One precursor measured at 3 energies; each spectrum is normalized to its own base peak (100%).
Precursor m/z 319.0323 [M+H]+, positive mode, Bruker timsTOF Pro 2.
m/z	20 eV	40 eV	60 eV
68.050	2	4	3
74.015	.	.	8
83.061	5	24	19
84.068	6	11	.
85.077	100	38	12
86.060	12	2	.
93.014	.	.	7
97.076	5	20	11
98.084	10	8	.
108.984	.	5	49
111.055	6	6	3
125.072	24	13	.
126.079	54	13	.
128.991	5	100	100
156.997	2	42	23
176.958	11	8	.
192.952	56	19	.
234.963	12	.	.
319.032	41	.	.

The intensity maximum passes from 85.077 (C4H9N2+) at low energy to 128.991 (C6H3ClF+) at high energy.
Q: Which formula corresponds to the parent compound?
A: C12H12ClFN2O3S
Q: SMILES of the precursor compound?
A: CCCc1noc(CS(=O)(=O)c2ccc(F)c(Cl)c2)n1
